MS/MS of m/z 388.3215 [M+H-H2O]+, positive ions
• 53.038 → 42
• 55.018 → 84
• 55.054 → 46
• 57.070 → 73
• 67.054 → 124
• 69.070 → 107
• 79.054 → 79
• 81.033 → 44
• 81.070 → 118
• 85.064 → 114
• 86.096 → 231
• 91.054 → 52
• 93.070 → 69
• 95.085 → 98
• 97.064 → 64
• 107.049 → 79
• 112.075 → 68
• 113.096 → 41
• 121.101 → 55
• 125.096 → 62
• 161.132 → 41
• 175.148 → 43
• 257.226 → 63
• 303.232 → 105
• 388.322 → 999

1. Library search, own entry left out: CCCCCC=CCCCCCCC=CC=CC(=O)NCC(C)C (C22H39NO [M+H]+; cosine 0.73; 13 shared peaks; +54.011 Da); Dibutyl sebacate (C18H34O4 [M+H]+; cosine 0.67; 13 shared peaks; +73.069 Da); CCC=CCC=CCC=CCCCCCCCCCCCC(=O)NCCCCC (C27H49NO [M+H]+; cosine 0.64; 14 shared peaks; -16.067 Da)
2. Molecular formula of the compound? C25H43NO3
3. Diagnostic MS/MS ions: 57.070 = butyl cation
4. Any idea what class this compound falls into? N-acylpiperidines
5. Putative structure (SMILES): CCCCCC=CC(CCCCCCCC=CC=CC(=O)N1CCCCC1)OO
6. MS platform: Orbitrap ID-X
7. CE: stepped or merged NCE 20/30/60
